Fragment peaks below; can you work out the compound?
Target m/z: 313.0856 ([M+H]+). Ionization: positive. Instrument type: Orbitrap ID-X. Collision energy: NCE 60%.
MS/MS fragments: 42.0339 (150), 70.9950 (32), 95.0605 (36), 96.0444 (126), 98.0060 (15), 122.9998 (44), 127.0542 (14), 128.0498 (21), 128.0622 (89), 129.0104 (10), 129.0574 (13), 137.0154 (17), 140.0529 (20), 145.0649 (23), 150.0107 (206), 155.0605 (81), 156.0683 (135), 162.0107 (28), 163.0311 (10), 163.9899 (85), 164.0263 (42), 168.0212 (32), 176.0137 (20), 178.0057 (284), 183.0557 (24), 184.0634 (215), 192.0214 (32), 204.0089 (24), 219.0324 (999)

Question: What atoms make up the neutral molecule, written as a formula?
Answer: C16H13ClN4O
Question: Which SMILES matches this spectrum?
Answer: c1cccc(Cl)c1-c1nn(C)cc1C(=O)Nc1ccncc1
